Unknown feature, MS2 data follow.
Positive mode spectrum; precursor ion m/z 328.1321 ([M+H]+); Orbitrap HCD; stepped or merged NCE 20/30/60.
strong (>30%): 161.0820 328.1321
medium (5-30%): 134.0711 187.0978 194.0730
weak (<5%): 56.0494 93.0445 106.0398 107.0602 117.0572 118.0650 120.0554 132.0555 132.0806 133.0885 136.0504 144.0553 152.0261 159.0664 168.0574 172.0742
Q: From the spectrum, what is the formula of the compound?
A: C17H18ClN5
Q: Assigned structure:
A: Cc1ccc(Cl)cc1N1CCN(c2nccn3nccc23)CC1
Q: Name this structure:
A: 1-(5-chloro-2-methylphenyl)-4-{pyrazolo[1,5-a]pyrazin-4-yl}piperazine
